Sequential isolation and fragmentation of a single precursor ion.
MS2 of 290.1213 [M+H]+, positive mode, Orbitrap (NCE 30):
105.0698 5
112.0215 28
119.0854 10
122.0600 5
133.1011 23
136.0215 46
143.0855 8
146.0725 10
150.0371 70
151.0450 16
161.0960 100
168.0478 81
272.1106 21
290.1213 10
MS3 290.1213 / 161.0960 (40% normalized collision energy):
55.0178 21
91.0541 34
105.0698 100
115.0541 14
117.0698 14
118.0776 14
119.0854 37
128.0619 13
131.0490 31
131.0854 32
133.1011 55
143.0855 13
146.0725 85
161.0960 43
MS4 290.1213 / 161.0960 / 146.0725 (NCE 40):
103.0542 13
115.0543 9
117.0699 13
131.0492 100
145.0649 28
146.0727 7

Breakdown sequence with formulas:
C16H20NO2S+, minus C5H7NOS gives C11H13O+, minus CH3 gives C10H10O+
MolecularFormula: C16H19NO2S. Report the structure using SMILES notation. Cc1cccc(C)c1OCC(O)CSc1ccccn1.
